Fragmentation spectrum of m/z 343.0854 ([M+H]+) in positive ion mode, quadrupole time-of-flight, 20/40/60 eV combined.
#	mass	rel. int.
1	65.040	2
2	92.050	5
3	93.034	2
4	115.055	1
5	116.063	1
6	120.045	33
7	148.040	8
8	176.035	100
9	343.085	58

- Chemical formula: C18H15ClN2O3
- Which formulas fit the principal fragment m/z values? 176.035 C9H6NO3+; 148.040 C8H6NO2+; 120.045 C7H6NO+; 92.050 C6H6N+
- Does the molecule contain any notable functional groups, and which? amide; benzene ring; aryl chloride
- Connectivity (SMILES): Cn1c(=O)oc2c(C(=O)N3CCc4c(Cl)cccc4C3)cccc21
